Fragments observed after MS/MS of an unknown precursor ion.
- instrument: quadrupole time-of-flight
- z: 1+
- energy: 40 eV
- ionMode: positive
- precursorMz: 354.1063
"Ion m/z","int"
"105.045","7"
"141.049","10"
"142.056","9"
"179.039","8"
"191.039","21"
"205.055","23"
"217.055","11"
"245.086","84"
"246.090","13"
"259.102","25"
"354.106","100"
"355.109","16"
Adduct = [M+H]+
Formula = C14H19N5O2S2
Smiles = CS(=O)(=O)NCC1CCCN(c2nnc(-c3ccccn3)s2)C1
